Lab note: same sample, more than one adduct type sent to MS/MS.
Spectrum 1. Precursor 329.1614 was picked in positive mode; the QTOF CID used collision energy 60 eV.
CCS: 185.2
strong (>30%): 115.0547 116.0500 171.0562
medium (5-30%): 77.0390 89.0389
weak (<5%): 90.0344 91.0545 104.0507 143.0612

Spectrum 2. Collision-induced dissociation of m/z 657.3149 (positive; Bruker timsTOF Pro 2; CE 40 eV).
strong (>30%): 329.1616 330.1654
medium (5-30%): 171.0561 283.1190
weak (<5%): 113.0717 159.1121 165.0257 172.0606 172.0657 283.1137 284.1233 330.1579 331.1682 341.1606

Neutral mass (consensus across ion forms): 328.1541 from 329.1614 as [M+H]+; 328.1538 from 657.3149 as [2M+H]+
Q: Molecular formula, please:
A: C17H20N4O3
Q: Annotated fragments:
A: from the [M+H]+ precursor, 171.0562 C10H7N2O+, 143.0612 C9H7N2+, 77.0390 C6H5+
Q: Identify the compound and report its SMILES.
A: CCOC(=O)N1CCN(C(=O)c2cc(-c3ccccc3)[nH]n2)CC1
